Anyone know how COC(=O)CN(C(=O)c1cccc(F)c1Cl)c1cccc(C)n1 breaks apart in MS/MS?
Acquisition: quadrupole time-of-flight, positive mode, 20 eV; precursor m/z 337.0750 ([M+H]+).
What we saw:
337.0759 = 36.5% C16H15ClFN2O3+ / 305.0497 = 10.3% C15H11ClFN2O2+ / 277.0546 = 6.6% C14H11ClFN2O+ / 228.0231 = 5.1% C10H8ClFNO2+ / 156.9859 = 100.0% C7H3ClFO+
